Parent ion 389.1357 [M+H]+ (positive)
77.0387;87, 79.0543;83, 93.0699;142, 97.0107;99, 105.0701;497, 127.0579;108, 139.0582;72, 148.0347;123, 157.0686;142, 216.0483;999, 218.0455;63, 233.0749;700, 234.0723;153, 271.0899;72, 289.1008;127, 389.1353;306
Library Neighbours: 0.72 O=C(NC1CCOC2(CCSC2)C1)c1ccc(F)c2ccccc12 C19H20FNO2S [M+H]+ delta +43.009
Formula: C20H24N2O2S2
Fragments: 289.1008 C15H17N2O2S+, 233.0749 C12H13N2OS+, 216.0483 C12H10NOS+, 157.0686 C8H13OS+, 127.0579 C7H11S+, 105.0701 C8H9+, 97.0107 C5H5S+, 93.0699 C7H9+
Smiles: Cc1ccc(Cc2nc(C(=O)NC3CCOC4(CCSC4)C3)cs2)cc1
Name: 2-[(4-methylphenyl)methyl]-N-{6-oxa-2-thiaspiro[4.5]decan-9-yl}-1,3-thiazole-4-carboxamide
Instrument: Bruker timsTOF Pro 2
Collision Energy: stepped 20/40/60 eV
Ccs: 202.3
